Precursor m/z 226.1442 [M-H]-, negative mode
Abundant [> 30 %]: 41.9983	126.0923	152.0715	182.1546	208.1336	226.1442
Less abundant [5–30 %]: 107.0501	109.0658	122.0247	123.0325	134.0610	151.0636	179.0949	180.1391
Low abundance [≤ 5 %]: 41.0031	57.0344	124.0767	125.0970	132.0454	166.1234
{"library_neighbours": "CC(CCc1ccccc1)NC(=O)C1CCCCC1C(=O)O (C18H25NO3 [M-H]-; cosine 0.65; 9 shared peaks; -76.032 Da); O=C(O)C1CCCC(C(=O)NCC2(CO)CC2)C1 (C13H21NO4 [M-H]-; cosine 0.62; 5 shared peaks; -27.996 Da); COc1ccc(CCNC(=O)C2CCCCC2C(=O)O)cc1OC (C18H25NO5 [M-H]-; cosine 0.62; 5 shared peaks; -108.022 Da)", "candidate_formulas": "C12H21NO3 (-2.9 ppm)", "formula": "C12H21NO3", "diagnostic_ions": "41.9983 = cyanate", "rdbe": "3", "smiles": "CC(C)(C)NC(=O)CC1(C(=O)O)CCCC1", "name": "1-[(tert-butylcarbamoyl)methyl]cyclopentane-1-carboxylic acid", "instrument": "Orbitrap ID-X, MSn scans merged into one pseudo-MS2", "collision_energy": "merged NCE 20/30/40/45/60"}
